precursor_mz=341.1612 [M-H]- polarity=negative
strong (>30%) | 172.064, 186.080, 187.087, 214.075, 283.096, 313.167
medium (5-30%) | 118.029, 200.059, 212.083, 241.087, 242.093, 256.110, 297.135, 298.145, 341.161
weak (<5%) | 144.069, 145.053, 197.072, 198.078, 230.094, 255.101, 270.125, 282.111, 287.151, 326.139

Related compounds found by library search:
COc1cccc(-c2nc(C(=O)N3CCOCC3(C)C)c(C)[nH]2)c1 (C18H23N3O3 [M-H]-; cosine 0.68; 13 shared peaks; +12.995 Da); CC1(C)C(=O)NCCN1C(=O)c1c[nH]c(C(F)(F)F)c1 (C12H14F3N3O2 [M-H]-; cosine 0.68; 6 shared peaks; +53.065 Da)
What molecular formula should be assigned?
C18H22N4O3
Q: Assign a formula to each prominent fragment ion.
214.075 C12H10N2O2-; 187.087 C11H11N2O-; 186.080 C11H10N2O-
Ring/double-bond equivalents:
10
Groups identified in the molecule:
amide; lactam; methoxy; benzene ring; imidazole
Annotation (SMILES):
COc1cccc(-c2nc(C(=O)N3CCCNC(=O)C3C)c(C)[nH]2)c1
Q: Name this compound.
(3S)-4-[2-(3-methoxyphenyl)-5-methyl-1H-imidazole-4-carbonyl]-3-methyl-1,4-diazepan-2-one
MS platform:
Bruker timsTOF Pro 2
Energy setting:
40 eV
Collision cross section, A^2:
186.9
